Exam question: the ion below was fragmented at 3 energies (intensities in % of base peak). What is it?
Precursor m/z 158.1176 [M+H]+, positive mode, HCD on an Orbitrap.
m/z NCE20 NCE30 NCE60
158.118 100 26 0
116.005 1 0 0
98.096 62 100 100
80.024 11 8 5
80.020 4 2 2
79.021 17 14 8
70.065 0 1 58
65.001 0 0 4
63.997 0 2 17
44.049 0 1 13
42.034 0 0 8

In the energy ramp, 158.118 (C8H16NO2+) starts as the base peak and 98.096 (C6H12N+) ends as it.
Assigned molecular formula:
C8H15NO2
Suggested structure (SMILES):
CN1CCCCC1CC(=O)O
